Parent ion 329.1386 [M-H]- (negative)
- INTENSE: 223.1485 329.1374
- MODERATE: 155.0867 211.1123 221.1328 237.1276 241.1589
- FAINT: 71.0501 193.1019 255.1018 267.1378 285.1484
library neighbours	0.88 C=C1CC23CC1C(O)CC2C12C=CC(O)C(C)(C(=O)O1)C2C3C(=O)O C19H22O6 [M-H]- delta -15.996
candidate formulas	C14H23ClN4O3 (0.0 ppm), C19H22O5 (-2.6 ppm), C10H24FN4O5P (-2.9 ppm), C10H24F2N6S2 (-4.0 ppm); 24 CHNOPSFCl formulas within 5 ppm
formula	C19H22O5
fragments	237.1276 C17H17O-, 223.1485 C17H19-, 221.1328 C17H17-
np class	Terpenoids > Diterpenoids
smiles	O=C(O)C1C2C3(C=CC(O)C2(C)C(=O)O3)C2CCC3CC12CC3=C
name	Gibberellin A7
reported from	Fusarium fujikuroi, Pseudotsuga menziesii
instrument	Orbitrap ID-X
collision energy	merged NCE 20/30/60
